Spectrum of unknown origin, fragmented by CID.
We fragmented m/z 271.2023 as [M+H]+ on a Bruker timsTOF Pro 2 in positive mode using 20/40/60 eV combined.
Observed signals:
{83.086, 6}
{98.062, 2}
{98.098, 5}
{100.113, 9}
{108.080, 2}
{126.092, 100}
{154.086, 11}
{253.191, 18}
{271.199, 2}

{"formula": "C14H26N2O3", "name": "N-(1-hydroxy-4-methylpentan-2-yl)-2-(2-oxopyrrolidin-1-yl)butanamide", "smiles": "CCC(C(=O)NC(CO)CC(C)C)N1CCCC1=O"}
